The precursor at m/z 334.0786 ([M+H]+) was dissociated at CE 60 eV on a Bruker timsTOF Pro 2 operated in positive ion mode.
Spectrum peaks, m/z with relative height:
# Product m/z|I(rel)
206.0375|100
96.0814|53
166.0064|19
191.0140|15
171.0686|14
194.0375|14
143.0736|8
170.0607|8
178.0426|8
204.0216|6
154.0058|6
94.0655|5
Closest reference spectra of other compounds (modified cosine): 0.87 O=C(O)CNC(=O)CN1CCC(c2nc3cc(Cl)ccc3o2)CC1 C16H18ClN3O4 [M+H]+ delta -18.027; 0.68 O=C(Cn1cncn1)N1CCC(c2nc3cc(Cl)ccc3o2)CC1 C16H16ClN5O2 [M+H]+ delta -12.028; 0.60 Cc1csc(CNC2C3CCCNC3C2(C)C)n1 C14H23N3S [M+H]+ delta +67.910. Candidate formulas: C11H11ClF3N7 (-1.0 ppm), C9H7F4N9O (+1.1 ppm), C16H16ClN3OS (+3.2 ppm); 82 CHNOPSFCl formulas within 10 ppm. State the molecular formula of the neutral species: C16H16ClN3OS. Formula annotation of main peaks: 170.0607 C11H8NO+; 143.0736 C10H9N+; 96.0814 C6H10N+. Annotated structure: Clc1ccc2oc(C3CCN(Cc4nccs4)CC3)nc2c1. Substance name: 5-chloro-2-{1-[(1,3-thiazol-2-yl)methyl]piperidin-4-yl}-1,3-benzoxazole.
